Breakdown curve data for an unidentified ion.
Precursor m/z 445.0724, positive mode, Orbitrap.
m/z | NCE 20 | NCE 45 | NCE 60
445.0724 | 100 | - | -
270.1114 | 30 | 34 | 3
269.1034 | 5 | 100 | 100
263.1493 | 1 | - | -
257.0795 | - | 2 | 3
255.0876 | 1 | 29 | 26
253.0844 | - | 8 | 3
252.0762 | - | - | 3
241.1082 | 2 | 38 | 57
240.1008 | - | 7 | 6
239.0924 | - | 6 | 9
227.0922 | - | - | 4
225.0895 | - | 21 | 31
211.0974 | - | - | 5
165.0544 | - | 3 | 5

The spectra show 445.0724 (C20H18ClN4O4S+) as the strongest signal at low energy, with 269.1034 (C14H13N4O2+) taking its place at high energy.
How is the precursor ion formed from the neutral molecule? [M+H]+. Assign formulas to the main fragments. 269.1034 C14H13N4O2+, 255.0876 C13H11N4O2+, 241.1082 C13H13N4O+. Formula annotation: C20H17ClN4O4S. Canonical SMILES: COc1ccc2nc(-c3ccc(OC)c(NS(=O)(=O)c4ccccc4Cl)c3)cn2n1.
